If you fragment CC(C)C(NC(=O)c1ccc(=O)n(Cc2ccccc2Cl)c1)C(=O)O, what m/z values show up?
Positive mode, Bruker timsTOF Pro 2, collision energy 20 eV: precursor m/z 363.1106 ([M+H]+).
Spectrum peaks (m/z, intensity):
125.0159; 100 <C7H6Cl+>
363.1113; 72 <C18H20ClN2O4+>
193.0982; 12
220.0531; 6 <C12H11ClNO+>
242.0957; 3
221.0927; 3 <C11H13N2O3+>
122.0239; 3 <C6H4NO2+>
246.0324; 3 <C13H9ClNO2+>
